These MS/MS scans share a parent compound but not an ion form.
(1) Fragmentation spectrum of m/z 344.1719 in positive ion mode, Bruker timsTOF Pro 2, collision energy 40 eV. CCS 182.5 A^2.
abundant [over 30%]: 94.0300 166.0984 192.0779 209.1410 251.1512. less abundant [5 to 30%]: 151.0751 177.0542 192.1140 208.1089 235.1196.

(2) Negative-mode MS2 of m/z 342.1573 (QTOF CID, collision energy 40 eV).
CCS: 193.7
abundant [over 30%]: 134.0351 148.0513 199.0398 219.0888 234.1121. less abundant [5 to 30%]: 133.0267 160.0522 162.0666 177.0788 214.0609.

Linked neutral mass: 343.1646 from 344.1719 as [M+H]+, 343.1646 from 342.1573 as [M-H]-
{"formula": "C17H21N5O3", "fragments": "from the [M+H]+ precursor, 251.1512 C12H19N4O2+; 209.1410 C10H17N4O+; 192.0779 C9H10N3O2+; 166.0984 C8H12N3O+; 94.0300 C5H4NO+", "smiles": "c1(C(=O)Nc2ccc(OC)nc2N2CCN(C(C)=O)CC2)ccc[nH]1"}
